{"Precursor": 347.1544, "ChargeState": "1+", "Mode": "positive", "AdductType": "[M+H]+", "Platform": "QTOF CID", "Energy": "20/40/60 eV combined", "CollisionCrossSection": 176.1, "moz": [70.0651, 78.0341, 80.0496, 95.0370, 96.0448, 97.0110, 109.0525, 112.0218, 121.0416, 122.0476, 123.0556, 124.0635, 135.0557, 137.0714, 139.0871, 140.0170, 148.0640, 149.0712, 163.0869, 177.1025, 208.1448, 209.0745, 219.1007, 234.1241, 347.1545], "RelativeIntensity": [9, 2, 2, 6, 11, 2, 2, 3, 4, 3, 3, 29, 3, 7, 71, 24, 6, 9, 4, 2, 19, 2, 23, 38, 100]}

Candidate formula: C17H22N4O2S
Determine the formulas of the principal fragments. 234.1241 C12H16N3O2+; 219.1007 C11H13N3O2+; 140.0170 C6H6NOS+; 139.0871 C7H11N2O+; 124.0635 C6H8N2O+
Translate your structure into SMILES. Cc1cscc1NC(=O)N1CCC(Oc2cccnc2N(C)C)C1
